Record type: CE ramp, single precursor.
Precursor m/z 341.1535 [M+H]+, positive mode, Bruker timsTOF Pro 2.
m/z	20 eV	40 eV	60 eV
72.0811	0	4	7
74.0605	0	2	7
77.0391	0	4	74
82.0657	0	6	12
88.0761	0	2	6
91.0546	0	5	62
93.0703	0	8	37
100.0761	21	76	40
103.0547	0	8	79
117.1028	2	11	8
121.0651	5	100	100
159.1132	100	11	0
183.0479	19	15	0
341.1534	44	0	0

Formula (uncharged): C16H24N2O4S
Proposed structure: CC(=O)NCC1CN(C(C)c2ccc(S(C)(=O)=O)cc2)CCO1
